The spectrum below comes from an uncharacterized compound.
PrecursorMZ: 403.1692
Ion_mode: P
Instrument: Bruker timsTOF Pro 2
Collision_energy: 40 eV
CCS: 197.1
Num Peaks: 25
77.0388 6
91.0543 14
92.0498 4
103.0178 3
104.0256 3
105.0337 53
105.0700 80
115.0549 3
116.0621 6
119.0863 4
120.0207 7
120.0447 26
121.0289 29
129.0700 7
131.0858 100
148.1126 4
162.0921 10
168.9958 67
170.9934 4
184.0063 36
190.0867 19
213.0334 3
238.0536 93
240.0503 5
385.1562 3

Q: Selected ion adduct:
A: [M+H]+
Q: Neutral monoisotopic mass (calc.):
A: 402.1613
Q: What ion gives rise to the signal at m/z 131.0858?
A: C10H11+
Q: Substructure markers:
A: 105.0337 = benzoyl; 91.0543 = benzyl/tropylium
Q: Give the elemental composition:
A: C21H26N2O4S
Q: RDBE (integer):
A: 10
Q: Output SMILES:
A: c1ccc(C(=O)NC(CO)Cc2ccccc2C)cc1S(=O)(=O)NCC1CC1
